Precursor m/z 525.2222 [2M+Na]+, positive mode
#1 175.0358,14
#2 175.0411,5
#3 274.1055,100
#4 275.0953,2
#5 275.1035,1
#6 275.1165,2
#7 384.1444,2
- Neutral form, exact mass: 251.1158
- Candidate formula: C13H17NO4
- Compound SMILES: COc1ccccc1C(=O)NC(C(=O)O)C(C)C
- MS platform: Bruker timsTOF Pro 2
- Energy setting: 40 eV
- CCS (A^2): 227.9
